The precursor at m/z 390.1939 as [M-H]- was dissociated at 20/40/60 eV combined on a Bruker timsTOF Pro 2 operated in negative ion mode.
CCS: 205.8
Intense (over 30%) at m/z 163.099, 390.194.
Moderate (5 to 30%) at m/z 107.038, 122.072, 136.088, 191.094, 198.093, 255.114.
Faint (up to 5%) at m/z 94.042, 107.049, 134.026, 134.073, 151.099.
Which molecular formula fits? C22H25N5O2. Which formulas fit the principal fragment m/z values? 198.093 C13H12NO-, 163.099 C8H11N4-, 107.038 C4H3N4-. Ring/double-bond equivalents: 13. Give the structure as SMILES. Cc1cccc(Oc2ccc(NC(=O)CN3CCCC(c4nnc[nH]4)C3)cc2)c1.
